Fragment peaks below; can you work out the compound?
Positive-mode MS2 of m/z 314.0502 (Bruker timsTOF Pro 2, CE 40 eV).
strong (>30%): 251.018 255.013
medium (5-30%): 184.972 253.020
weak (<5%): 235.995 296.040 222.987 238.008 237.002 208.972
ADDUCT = [M+H]+
FORMULA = C12H16BrN3O2
SMILES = NC(=O)CC1(O)CCCN(c2cncc(Br)c2)C1
